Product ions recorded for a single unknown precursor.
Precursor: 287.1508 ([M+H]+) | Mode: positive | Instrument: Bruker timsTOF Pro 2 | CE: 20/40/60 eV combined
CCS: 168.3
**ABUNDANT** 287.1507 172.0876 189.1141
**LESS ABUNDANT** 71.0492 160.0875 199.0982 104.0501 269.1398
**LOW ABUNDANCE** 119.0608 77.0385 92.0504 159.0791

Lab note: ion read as [M+H]+, so M = 287.1508 - 1.0073 = 286.1435 Da.
Even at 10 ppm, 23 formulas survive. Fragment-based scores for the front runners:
C15H18N4O2 +1.9 ppm, 100%
C13H23N2O3P -3.9 ppm, 99%
C14H23ClN2O2 -4.5 ppm, 80%
C8H15FN10O +7.3 ppm, 100%
Rather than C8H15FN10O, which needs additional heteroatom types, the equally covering C15H18N4O2 is selected (+1.9 ppm, RDBE 9).
Main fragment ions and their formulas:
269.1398 C15H17N4O+, loss of water (H2O)
199.0982 C11H11N4+, loss of C4H8O2
189.1141 C10H13N4+, loss of C5H6O2
172.0876 C10H10N3+, loss of C5H9NO2
160.0875 C9H10N3+, loss of C6H9NO2
71.0492 C4H7O+, loss of C11H12N4O
Formula C15H18N4O2 - structure O=C(NCCc1nc(-c2ccccc2)n[nH]1)C1CCCO1.
